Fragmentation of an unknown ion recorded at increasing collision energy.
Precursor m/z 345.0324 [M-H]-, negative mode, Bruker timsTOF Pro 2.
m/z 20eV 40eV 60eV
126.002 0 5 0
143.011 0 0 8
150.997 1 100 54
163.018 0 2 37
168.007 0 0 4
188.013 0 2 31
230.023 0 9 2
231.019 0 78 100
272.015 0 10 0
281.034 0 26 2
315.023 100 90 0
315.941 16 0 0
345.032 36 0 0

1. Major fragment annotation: 315.023 C13H7F4N2OS-, 188.013 C8H2F4N-, 163.018 C7H3F4-, 150.997 C6H3N2OS-
2. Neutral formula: C14H10F4N2O2S
3. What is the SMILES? C1Cc2nc(NC(=O)c3ccc(F)c(C(F)(F)F)c3)sc2CO1
4. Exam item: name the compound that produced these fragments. 4-fluoro-N-{4H,6H,7H-pyrano[4,3-d][1,3]thiazol-2-yl}-3-(trifluoromethyl)benzamide
